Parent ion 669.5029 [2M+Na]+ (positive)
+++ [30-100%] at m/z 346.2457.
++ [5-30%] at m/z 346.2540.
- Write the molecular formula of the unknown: C18H33N3O2
- Formula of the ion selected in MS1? C36H66N6NaO4+
- Assign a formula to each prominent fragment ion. 346.2457 C18H33N3NaO2+
- Instrument: Bruker timsTOF Pro 2
- Collision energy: 20 eV
- CCS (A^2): 277.9
